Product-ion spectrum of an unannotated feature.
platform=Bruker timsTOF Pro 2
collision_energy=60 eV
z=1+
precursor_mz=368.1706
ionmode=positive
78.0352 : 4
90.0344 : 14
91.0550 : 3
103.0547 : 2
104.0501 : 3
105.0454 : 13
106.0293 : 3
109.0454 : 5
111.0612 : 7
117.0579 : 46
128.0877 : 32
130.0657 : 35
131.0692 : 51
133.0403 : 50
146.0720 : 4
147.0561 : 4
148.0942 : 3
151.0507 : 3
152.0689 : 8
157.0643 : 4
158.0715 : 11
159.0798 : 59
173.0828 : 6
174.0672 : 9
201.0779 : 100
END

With [M+H]+ as the ion type, we get M = 368.1706 - 1.0073 = 367.1633.
58 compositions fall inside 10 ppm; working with C17H20F3N5O (+3.6 ppm; RDBE 9).
Annotated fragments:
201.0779 C10H9N4O+, loss of C7H12F3N
174.0672 C9H8N3O+, loss of C8H13F3N2
158.0715 C9H8N3+, loss of C8H13F3N2O
133.0403 C7H5N2O+, loss of C10H16F3N3
131.0692 C7H9F2+, loss of C10H12FN5O
128.0877 C7H11FN+, loss of C10H10F2N4O
90.0344 C6H4N+, loss of C11H17F3N4O
Name: 2,2-dimethyl-N-{[2-(1H-pyrazol-1-yl)pyridin-4-yl]methyl}-3-(trifluoromethyl)pyrrolidine-1-carboxamide; Formula: C17H20F3N5O; SMILES: CC1(C)C(C(F)(F)F)CCN1C(=O)NCc1ccnc(-n2cccn2)c1
